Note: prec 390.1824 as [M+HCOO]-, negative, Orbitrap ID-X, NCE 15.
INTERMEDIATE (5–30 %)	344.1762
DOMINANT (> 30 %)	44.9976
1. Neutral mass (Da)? 345.1841
2. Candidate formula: C22H23N3O
3. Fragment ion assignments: 344.1762 C22H22N3O-
4. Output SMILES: C1CC1CNC(=O)c1cc(-c2ccncc2)cn1Cc1ccccc1C
5. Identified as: N-(CYCLOPROPYLMETHYL)-1-[(2-METHYLPHENYL)METHYL]-4-(PYRIDIN-4-YL)-1H-PYRROLE-2-CARBOXAMIDE
